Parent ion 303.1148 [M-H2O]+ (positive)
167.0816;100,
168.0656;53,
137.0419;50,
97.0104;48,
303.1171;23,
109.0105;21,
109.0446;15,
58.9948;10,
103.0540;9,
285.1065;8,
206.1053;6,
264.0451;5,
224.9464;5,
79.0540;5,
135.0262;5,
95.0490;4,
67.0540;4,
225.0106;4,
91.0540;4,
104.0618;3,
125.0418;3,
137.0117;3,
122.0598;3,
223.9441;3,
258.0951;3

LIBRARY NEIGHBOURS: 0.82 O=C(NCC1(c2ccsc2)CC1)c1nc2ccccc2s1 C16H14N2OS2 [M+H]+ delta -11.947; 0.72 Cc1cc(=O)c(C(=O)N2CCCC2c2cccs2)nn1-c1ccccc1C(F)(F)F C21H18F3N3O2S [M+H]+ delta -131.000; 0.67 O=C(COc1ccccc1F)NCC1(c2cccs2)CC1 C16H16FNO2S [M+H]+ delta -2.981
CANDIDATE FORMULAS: C14H19N5O2S (-0.1 ppm), C13H21ClFN3O3 (+1.1 ppm), C9H20ClN9S (+2.6 ppm); 22 CHNOPSFCl formulas within 5 ppm
FORMULA: C14H19N5O2S
FRAGMENTS: 67.0540 C5H7+; 58.9948 C2H3S+
INSTRUMENT: Orbitrap ID-X
COLLISION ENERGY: stepped or merged NCE 15/20/60
